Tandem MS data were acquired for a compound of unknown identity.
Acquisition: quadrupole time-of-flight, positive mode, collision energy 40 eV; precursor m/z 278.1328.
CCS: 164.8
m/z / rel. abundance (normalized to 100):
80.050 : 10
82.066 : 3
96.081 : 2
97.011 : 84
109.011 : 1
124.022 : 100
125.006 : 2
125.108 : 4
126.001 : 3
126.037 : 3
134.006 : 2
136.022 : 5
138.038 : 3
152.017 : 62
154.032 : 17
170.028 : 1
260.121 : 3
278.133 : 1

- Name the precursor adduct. [M+H]+
- Assigned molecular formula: C14H19N3OS
- In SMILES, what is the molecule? CC12CNCC1CN(C(=O)c1ncsc1C1CC1)C2
